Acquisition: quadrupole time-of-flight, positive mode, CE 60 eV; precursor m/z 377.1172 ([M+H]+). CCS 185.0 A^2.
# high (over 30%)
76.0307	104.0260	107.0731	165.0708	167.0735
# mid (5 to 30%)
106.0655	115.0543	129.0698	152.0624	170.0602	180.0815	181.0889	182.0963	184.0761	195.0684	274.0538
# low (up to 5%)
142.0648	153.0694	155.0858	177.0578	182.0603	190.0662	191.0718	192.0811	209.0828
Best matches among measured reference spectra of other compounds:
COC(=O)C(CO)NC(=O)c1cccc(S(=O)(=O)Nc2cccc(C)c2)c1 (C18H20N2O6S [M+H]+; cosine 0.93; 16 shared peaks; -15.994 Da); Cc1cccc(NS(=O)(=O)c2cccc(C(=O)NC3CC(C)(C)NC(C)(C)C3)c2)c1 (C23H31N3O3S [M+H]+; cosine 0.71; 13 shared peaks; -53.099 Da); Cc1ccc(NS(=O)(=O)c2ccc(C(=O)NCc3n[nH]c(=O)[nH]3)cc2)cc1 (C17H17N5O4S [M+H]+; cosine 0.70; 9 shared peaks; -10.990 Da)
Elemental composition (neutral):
C18H20N2O5S
Fragment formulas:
107.0731 C7H9N+, 104.0260 C7H4O+, 76.0307 C6H4+
Candidate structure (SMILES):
Cc1cccc(NS(=O)(=O)c2cccc(C(=O)NCC(C)C(=O)O)c2)c1
